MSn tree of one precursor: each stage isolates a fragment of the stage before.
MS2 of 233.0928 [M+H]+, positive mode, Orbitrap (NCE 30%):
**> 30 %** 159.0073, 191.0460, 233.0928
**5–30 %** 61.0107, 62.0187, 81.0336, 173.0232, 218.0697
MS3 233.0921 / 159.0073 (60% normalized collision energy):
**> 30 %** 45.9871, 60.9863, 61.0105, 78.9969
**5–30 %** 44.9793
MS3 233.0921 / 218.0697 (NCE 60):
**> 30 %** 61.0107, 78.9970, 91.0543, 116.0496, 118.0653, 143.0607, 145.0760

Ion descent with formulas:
C12H13N2O3+, minus CH3 gives C11H10N2O3+
1. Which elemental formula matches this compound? C12H12N2O3
2. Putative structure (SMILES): CC(C)n1nc(C(=O)O)c2ccccc2c1=O
